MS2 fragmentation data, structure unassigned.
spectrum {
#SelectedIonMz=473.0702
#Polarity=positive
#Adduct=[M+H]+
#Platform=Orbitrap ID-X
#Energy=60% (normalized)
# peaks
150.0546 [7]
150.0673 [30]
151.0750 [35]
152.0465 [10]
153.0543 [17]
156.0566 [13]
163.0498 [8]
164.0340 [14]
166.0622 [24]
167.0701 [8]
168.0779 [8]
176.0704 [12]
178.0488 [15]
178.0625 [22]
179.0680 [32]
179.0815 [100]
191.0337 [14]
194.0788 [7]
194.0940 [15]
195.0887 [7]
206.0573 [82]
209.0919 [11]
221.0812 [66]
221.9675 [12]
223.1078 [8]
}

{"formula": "C22H21BrN2O5", "smiles": "COc1cc(OC)c(OC)cc1C=NNC(=O)COc1ccc2ccccc2c1Br"}
